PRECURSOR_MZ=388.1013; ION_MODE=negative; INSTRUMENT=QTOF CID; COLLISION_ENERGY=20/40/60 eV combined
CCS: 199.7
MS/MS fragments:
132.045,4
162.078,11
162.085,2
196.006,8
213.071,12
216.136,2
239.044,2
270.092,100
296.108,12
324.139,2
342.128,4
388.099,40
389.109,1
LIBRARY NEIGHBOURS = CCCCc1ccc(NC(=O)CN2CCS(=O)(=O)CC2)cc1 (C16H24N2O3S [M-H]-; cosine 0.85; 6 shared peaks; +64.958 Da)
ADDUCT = [M-H]-
CANDIDATE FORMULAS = C15H15N7O6 (+0.5 ppm), C15H23N3O5S2 (+1.7 ppm), C11H16F5N7OS (+7.3 ppm), C11H19N9O3S2 (+8.6 ppm); 141 CHNOPSFCl formulas within 10 ppm
FORMULA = C15H23N3O5S2
FRAGMENTS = 296.108 C13H18N3O3S-; 270.092 C11H16N3O3S-; 213.071 C9H13N2O2S-; 196.006 C8H6NO3S-; 132.045 C8H6NO-
GROUPS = amide, sulfone, tertiary amine, sulfonamide, benzene ring
SMILES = Cc1ccc(NC(=O)CN2CCS(=O)(=O)CC2)cc1S(=O)(=O)N(C)C
